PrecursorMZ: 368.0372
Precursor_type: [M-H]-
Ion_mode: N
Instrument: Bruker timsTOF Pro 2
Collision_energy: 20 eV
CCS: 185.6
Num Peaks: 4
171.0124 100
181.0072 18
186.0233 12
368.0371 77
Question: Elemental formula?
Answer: C16H16ClNO5S
Question: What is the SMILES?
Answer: COc1ccc(S(=O)(=O)NC(Cc2ccc(Cl)cc2)C(=O)O)cc1
